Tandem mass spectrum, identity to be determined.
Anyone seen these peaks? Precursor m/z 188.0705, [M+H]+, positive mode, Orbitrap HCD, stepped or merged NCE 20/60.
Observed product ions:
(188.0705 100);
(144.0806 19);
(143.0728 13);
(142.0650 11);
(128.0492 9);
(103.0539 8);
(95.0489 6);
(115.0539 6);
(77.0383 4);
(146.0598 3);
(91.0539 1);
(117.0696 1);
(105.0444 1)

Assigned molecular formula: C11H9NO2. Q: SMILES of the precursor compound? Cc1ccc2cc(C(=O)O)ccc2n1. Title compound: 2-methylquinoline-6-carboxylic acid.
